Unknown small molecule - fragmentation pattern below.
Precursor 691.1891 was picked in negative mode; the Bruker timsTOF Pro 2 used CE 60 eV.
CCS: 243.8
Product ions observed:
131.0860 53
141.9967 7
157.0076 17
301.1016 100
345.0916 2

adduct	[2M-H]-
formula	C17H18N2O4S
smiles	Cc1cccc(C2CN(S(=O)(=O)c3cccnc3)CC2C(=O)O)c1
